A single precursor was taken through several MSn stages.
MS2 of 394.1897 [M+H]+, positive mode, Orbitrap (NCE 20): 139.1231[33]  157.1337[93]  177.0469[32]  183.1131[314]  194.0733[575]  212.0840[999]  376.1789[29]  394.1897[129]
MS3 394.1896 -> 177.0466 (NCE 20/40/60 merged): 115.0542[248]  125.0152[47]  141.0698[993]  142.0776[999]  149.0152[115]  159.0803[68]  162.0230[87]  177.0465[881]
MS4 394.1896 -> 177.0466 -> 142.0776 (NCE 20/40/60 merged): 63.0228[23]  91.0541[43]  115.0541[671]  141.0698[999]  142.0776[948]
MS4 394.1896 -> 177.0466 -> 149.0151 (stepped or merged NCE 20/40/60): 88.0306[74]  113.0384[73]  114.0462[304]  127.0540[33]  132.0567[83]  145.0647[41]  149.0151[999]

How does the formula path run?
C20H29ClN3O3+ -(C9H19N3O3)-> C11H10Cl+ -(Cl)-> C11H10+
C20H29ClN3O3+ -(C9H19N3O3)-> C11H10Cl+ -(C2H4)-> C9H6Cl+
1. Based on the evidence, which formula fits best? C20H28ClN3O3
2. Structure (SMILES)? CC(=O)N1CCC(CNC(=O)N2CCC(O)(Cc3cccc(Cl)c3)C2)CC1
